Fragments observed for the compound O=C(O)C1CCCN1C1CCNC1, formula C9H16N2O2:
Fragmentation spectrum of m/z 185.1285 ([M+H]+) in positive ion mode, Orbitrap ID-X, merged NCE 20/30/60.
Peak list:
68.0492=114 [C4H6N+] 70.0649=600 [C4H8N+] 72.0805=59 [C4H10N+] 96.0805=91 [C6H10N+] 116.0705=54 [C5H10NO2+] 139.1229=560 [C8H15N2+] 140.0705=135 [C7H10NO2+] 157.0970=137 [C7H13N2O2+] 185.1282=1000 [C9H17N2O2+]
